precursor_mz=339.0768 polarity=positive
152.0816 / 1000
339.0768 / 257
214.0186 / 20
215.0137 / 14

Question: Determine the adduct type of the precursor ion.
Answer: [M+H]+
Question: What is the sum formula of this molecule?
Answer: C15H16Cl2N4O
Question: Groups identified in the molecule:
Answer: aniline nitrogen; benzene ring; piperazine; aryl chloride
Question: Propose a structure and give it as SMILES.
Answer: Cn1ccnc(N2CCN(c3cccc(Cl)c3Cl)CC2)c1=O
Question: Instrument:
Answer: Orbitrap ID-X
Question: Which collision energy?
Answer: NCE 20
